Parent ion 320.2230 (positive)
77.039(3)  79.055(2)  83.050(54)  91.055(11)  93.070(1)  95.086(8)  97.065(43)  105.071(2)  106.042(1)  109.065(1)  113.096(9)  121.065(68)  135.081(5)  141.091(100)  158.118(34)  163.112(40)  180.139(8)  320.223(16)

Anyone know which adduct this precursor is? [M+H]+. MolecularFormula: C19H29NO3. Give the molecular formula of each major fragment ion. 163.112 C11H15O+; 158.118 C8H16NO2+; 141.091 C8H13O2+; 121.065 C8H9O+; 113.096 C7H13O+; 97.065 C6H9O+; 91.055 C7H7+; 83.050 C5H7O+. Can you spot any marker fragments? 91.055 = benzyl/tropylium; 77.039 = phenyl. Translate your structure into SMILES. COc1cccc(CC(C)(C)NC(=O)C(C)C2CCOCC2)c1. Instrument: Bruker timsTOF Pro 2. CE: stepped 20/40/60 eV. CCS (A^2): 175.4.
